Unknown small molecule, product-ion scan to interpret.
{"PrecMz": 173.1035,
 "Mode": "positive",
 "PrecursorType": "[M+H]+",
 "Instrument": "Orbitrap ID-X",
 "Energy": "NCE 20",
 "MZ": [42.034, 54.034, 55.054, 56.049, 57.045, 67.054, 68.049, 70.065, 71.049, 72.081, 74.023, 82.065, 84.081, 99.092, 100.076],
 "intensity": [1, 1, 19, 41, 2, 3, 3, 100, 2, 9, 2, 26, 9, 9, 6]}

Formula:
C6H12N4O2
Assigned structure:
[N-]=[N+]=NCCCCC(N)C(=O)O
Title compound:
azidonorleucine
